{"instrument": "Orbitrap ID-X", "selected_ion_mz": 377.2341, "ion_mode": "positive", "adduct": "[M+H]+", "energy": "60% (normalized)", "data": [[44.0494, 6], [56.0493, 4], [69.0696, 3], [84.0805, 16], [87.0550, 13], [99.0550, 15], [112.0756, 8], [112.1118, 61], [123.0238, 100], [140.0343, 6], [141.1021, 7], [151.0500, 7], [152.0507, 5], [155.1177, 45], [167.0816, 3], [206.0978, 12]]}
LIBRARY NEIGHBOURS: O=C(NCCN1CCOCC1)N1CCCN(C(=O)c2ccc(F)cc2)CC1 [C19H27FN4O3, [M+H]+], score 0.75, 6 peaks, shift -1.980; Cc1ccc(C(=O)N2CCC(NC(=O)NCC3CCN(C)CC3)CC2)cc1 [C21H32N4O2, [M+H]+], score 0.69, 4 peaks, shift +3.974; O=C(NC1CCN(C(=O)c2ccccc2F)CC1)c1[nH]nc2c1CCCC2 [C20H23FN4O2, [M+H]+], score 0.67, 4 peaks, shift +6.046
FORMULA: C20H29FN4O2
SMILES: O=C(NCCN1CCCCC1)NC1CCN(C(=O)c2ccccc2F)CC1
